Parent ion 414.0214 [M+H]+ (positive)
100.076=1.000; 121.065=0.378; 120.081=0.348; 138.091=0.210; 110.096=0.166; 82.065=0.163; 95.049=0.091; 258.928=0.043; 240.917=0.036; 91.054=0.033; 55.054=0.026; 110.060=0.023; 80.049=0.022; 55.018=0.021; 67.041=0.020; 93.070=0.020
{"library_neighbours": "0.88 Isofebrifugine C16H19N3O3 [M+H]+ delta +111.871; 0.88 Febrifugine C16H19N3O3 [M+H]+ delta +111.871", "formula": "C16H17BrClN3O3", "fragments": "121.065 C8H9O+, 120.081 C8H10N+, 100.076 C5H10NO+", "rdbe": "9", "smiles": "O=C(CC1NCCCC1O)Cn1cnc2cc(Br)c(Cl)cc2c1=O", "name": "Halofuginone", "reported_from": "Hydrangea febrifuga", "instrument": "Orbitrap ID-X", "collision_energy": "60% (normalized)"}
